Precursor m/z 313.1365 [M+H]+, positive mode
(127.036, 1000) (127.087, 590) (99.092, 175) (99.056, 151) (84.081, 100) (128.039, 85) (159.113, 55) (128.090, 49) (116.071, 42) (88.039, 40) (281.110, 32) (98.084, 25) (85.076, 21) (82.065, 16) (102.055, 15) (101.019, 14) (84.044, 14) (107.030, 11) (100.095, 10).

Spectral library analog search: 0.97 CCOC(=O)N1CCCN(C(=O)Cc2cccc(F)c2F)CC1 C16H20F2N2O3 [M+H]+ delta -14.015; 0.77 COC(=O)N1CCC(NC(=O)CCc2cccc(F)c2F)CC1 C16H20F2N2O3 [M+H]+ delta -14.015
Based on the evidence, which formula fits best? C15H18F2N2O3
Assign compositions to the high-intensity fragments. 127.087 C6H11N2O+; 127.036 C7H5F2+; 99.092 C5H11N2+
Top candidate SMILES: c1(F)ccc(F)c(CC(=O)N2CCCN(C(=O)OC)CC2)c1
Which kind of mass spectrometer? Bruker timsTOF Pro 2
Collision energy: 40 eV
CCS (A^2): 163.3
